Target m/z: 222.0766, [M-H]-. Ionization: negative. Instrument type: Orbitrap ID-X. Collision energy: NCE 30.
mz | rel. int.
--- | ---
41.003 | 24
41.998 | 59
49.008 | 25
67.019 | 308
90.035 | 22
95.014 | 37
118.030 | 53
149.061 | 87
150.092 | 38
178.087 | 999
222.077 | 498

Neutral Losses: CO2 (carbon dioxide) to 178.087
Diagnostic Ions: 41.998 = cyanate
Formula: C11H13NO4
Rdbe: 6
Groups: carboxylic acid; amide; piperidine; furan
Smiles: c1ccoc1C(=O)N1CCC(C(=O)O)CC1
